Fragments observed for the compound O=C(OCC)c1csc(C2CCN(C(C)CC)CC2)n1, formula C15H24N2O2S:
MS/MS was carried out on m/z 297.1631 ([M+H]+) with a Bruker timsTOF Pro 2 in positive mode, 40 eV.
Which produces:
DOMINANT (>30%): m/z 195.0589 [C9H11N2OS+]; 167.0641 [C8H11N2S+]; 167.0276
INTERMEDIATE (5-30%): m/z 251.1218 [C13H19N2OS+]; 138.0376 [C7H8NS+]; 134.0840; 139.0337; 213.0697 [C9H13N2O2S+]; 123.0929; 241.1007 [C11H17N2O2S+]; 180.0483 [C9H10NOS+]; 138.1282 [C9H16N+]; 122.0966 [C8H12N+]; 82.0655 [C5H8N+]
MINOR (<5%): m/z 297.1638 [C15H25N2O2S+]
